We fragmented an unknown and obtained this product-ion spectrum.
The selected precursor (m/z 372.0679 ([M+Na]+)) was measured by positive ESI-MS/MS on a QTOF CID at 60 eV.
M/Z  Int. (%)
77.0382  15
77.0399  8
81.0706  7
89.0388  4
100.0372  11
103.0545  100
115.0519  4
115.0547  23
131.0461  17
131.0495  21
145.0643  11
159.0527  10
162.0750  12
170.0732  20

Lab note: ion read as [M+Na]+, so M = 372.0679 - 22.9892 = 349.0787 Da.
The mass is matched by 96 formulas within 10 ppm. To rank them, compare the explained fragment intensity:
C15H10F3N5O2 +0.1 ppm, 100%
C10H16N5O7P -0.2 ppm, 100%
C17H16FNO4S +0.8 ppm, 100%
C16H15NO8 -3.1 ppm, 100%
Fragment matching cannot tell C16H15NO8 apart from C17H16FNO4S; the correct formula is C17H16FNO4S (+0.8 ppm, RDBE 10).
Key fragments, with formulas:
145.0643 C10H9O+, loss of C7H7FNNaO3S
131.0495 C9H7O+, loss of C8H9FNNaO3S
131.0461 C7H8NaO+, loss of C10H8FNO3S
115.0547 C9H7+, loss of C8H9FNNaO4S
103.0545 C8H7+, loss of C9H9FNNaO4S
89.0388 C7H5+, loss of C10H11FNNaO4S
81.0706 C6H9+, loss of C11H7FNNaO4S
77.0382 C6H5+, loss of C11H11FNNaO4S; phenyl
Verdict: CS(=O)(=O)c1ccc(NC(=O)C2COc3ccccc3C2)cc1F (formula C17H16FNO4S).
